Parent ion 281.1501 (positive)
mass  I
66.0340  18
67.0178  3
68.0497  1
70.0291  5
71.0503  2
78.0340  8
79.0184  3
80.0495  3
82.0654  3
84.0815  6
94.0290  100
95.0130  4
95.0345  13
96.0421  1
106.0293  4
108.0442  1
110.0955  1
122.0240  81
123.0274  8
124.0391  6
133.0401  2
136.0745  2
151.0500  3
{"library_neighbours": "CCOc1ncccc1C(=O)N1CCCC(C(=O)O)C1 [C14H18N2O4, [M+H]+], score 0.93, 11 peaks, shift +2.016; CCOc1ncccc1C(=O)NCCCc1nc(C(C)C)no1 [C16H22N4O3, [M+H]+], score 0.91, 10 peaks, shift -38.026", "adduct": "[M+H]+", "neutral_mass": "280.1423", "formula": "C14H20N2O4", "fragments": "122.0240 C6H4NO2+, 94.0290 C5H4NO+, 66.0340 C4H4N+", "smiles": "COCC1CN(C(=O)c2ccc(O)nc2)CC(C)(C)O1", "instrument": "Bruker timsTOF Pro 2", "collision_energy": "60 eV", "ccs": "162.8"}
